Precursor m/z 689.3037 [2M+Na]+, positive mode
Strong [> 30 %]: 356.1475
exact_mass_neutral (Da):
333.1576
Formula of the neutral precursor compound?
C18H23NO5
Write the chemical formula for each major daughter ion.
356.1475 C18H23NNaO5+
Count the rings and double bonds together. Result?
8
MS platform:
Bruker timsTOF Pro 2
Collision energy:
stepped 20/40/60 eV
CCS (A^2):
267.2
